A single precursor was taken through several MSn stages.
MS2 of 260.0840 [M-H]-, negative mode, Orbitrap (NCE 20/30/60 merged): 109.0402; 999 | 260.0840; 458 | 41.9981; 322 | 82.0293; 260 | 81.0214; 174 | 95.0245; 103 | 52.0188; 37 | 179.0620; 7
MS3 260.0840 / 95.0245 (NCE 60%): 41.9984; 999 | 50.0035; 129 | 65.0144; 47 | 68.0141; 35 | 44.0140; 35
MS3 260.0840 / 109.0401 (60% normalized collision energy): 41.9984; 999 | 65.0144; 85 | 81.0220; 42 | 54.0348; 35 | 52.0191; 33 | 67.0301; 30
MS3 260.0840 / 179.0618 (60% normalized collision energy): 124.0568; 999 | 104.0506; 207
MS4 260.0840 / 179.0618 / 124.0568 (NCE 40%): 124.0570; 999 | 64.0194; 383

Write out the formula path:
C13H11FN3O2-, minus C9H8FNO gives C4H3N2O-
C13H11FN3O2-, minus C8H6FNO gives C5H5N2O-
Formula: C13H12FN3O2
Smiles: Cc1cc(NC(=O)Cn2cccnc2=O)ccc1F
